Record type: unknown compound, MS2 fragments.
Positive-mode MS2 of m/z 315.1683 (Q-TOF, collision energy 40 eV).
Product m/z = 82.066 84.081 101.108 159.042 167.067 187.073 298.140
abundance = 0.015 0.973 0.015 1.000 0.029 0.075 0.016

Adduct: [M+H]+
Formula: C16H21F3N2O
Rdbe: 6
Smiles: CC(Cc1cccc(C(F)(F)F)c1)C(=O)N1CCCC(N)C1
Name: 1-(3-aminopiperidin-1-yl)-2-methyl-3-[3-(trifluoromethyl)phenyl]propan-1-one
